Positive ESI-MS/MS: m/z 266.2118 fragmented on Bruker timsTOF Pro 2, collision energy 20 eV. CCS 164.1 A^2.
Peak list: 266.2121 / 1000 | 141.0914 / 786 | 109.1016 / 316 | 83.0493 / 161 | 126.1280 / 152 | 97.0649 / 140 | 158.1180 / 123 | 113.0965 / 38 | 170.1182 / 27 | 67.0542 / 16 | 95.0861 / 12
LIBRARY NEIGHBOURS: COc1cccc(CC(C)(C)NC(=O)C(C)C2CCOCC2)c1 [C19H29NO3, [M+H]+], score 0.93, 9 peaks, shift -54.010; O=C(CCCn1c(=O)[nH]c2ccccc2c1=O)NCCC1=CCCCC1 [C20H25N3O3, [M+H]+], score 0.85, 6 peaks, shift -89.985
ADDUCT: [M+H-H2O]+
CANDIDATE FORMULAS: C16H29NO3 (+1.2 ppm), C9H26FN7O2 (+6.7 ppm), C14H26FN5 (-7.5 ppm), C14H28F3NO (+9.8 ppm)
FORMULA: C16H29NO3
PRECURSOR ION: C16H28NO2+
FRAGMENTS: 141.0914 C8H13O2+, 109.1016 C8H13+, 83.0493 C5H7O+
SMILES: CC(C(=O)NCC1(C)CCCCC1O)C1CCOCC1
